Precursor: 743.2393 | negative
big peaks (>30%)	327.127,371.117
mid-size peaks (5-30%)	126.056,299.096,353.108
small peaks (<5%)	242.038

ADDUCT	[2M-H]-
FORMULA	C20H21ClN2O3
FRAGMENTS	371.117 C20H20ClN2O3-; 327.127 C19H20ClN2O-; 299.096 C17H16ClN2O-; 242.038 C14H9ClNO-; 126.056 C6H8NO2-
SMILES	O=C(CN1CCCC1C(=O)O)NC(c1ccccc1)c1cccc(Cl)c1
INSTRUMENT	Bruker timsTOF Pro 2
COLLISION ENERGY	60 eV
CCS	264.1
